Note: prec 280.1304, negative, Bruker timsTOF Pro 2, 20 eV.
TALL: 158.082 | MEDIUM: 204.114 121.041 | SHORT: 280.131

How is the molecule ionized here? [M-H]-
What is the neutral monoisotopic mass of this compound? 281.1376
What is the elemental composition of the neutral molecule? C13H19N3O4
Formula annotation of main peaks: 204.114 C11H14N3O-; 158.082 C7H12NO3-; 121.041 C6H5N2O-
Structure, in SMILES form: COCC1(C(=O)O)CCCN1C(=O)Cc1ccnn1C
